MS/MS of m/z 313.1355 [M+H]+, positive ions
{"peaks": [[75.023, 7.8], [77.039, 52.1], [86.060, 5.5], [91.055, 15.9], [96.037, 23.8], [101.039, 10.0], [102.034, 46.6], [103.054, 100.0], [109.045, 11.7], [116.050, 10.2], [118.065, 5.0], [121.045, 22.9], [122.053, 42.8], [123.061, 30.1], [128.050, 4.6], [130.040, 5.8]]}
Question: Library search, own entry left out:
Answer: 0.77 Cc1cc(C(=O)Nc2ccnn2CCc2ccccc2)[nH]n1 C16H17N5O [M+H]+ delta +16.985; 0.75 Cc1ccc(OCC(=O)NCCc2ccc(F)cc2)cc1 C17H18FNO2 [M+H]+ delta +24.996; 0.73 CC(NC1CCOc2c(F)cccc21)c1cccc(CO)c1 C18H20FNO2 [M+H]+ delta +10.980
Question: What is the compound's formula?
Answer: C18H17FN2O2
Question: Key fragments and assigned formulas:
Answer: 103.054 C8H7+, 102.034 C7H4N+, 77.039 C6H5+
Question: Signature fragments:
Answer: 109.045 = fluorobenzyl; 77.039 = phenyl
Question: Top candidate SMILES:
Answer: CC(Oc1ccc(C#N)cc1)C(=O)NCCc1cccc(F)c1
Question: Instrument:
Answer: Bruker timsTOF Pro 2
Question: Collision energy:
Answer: 60 eV
Question: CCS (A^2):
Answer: 178.7
